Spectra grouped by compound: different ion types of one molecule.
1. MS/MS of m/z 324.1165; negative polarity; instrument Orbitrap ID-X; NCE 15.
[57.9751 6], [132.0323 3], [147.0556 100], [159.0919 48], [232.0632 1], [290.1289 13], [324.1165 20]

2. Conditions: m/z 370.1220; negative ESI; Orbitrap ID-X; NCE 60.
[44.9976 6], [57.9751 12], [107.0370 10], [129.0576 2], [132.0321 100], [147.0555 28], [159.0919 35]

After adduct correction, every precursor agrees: 325.1238 from 324.1165 as [M-H]-, 325.1238 from 370.1220 as [M+HCOO]-.
formula	C18H19N3OS
fragments	from the [M+HCOO]- precursor, 159.0919 C10H11N2-; 107.0370 C6H5NO-; 57.9751 CNS-
smiles	COc1ccc(NC(=S)NCCc2c[nH]c3ccccc23)cc1
